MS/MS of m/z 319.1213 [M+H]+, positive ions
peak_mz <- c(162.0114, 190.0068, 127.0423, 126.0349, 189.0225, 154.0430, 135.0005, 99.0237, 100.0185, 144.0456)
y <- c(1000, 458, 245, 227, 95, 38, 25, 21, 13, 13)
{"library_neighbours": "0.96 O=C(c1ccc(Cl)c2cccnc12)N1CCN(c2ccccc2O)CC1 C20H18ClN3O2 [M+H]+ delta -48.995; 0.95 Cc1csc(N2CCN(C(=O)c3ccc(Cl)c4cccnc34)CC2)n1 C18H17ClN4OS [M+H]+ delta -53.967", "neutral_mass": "318.1135", "formula": "C17H19ClN2O2", "fragments": "190.0068 C10H5ClNO+; 189.0225 C10H6ClN2+; 162.0114 C9H5ClN+; 127.0423 C9H5N+; 126.0349 C9H4N+", "smiles": "O=C(NCC1(CO)CCCC1)c1ccc(Cl)c2cccnc12", "instrument": "Bruker timsTOF Pro 2", "collision_energy": "60 eV", "ccs": "174.3"}
